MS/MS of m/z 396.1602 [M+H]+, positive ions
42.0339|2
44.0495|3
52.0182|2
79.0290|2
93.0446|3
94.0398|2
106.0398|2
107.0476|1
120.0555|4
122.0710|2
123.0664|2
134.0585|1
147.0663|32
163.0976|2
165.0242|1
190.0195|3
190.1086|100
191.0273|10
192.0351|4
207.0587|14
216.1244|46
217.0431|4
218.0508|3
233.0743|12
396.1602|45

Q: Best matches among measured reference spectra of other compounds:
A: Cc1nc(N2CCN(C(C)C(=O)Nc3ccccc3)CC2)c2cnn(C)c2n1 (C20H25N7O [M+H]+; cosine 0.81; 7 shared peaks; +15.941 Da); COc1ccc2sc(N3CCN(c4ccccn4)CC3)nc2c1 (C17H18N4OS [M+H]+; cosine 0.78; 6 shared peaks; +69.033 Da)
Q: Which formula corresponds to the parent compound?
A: C19H21N7OS
Q: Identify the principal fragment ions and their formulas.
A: 233.0743 C12H13N2OS+; 216.1244 C11H14N5+; 207.0587 C10H11N2OS+; 190.1086 C9H12N5+; 147.0663 C7H7N4+
Q: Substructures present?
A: methoxy, benzene ring, piperazine, pyrazole, thiazole, pyrimidine
Q: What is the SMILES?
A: COc1cccc2sc(N3CCN(c4nc(C)nc5c4cnn5C)CC3)nc12
Q: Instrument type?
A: Orbitrap ID-X, MSn scans merged into one pseudo-MS2
Q: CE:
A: merged NCE 20/40/45/60
